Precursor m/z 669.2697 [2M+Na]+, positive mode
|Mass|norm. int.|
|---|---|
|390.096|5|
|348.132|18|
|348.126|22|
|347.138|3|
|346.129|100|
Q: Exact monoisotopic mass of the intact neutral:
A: 323.1401
Q: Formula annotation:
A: C16H22ClN3O2
Q: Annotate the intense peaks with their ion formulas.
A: 346.129 C16H22ClN3NaO2+
Q: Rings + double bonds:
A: 7
Q: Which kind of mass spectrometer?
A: Bruker timsTOF Pro 2
Q: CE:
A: 20 eV
Q: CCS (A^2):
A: 246.0
